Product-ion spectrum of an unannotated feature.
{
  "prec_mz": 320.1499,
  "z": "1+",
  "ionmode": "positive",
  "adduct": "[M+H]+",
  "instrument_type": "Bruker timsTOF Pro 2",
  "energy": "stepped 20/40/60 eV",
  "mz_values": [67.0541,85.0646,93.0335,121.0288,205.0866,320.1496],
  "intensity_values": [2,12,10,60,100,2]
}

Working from [M+H]+: M = 320.1499 - 1.0073 = 319.1426 Da.
Elemental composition C17H21NO5 (+2.0 ppm, RDBE 8), picked from 34 formulas within 10 ppm.
Observed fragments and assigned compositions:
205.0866 C12H13O3+, loss of C5H9NO2
121.0288 C7H5O2+, loss of C10H17NO3
93.0335 C6H5O+, loss of C11H17NO4
85.0646 C5H9O+, loss of C12H13NO4
Candidate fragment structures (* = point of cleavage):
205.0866 *C(=O)c1ccc(OCC2CCCO2)cc1
121.0288 *Oc1ccc(C(*)=O)cc1
93.0335 *Oc1ccc(*)cc1
85.0646 *CC1CCCO1
In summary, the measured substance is O=C(O)C1CCCN1C(=O)c1ccc(OCC2CCCO2)cc1, of composition C17H21NO5.
